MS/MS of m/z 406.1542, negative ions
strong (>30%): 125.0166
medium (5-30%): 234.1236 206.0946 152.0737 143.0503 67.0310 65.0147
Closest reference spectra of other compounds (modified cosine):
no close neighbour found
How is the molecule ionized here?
[M+HCOO]-
Formula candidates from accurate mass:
C11H26Cl2FN7O (0.0 ppm), C19H24ClN3O2 (+0.8 ppm), C14H27ClF3N3S (-1.8 ppm), C15H30Cl2FNO3 (-7.4 ppm), C11H25F2N5O4S (-9.8 ppm); 66 CHNOPSFCl formulas within 10 ppm
Formula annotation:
C19H24ClN3O2
What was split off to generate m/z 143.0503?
C10H18ClN3O3
Total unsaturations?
9
Functional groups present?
amide; alcohol; benzene ring; pyrazole; aryl chloride
SMILES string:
C(CCC(=O)NC1CC(Cn2cccn2)CC1O)c1ccccc1Cl
Which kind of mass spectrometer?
Bruker timsTOF Pro 2
Collision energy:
60 eV
Collision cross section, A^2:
198.9
